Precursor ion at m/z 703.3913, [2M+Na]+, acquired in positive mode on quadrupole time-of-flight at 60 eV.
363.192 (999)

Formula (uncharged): C18H24N6O.
